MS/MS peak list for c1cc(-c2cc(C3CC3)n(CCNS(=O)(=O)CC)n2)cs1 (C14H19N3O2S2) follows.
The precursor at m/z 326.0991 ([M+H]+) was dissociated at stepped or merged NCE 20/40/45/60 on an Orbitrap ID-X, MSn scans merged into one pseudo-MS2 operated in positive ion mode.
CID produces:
high:
191.064 [C10H11N2S+]	326.099 [C14H20N3O2S2+]
mid:
44.049 [C2H6N+]	91.054	136.043 [C4H10NO2S+]	150.024 [C7H6N2S+]	163.032 [C8H7N2S+]	203.064 [C11H11N2S+]
low:
97.010	135.026
